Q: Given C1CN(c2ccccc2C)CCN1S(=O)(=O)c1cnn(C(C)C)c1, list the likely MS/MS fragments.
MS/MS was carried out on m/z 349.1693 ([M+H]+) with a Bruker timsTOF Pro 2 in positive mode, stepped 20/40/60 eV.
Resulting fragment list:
349.170 (47), 176.131 (10), 175.123 (5), 134.097 (100), 119.073 (3), 118.066 (5), 91.055 (3)
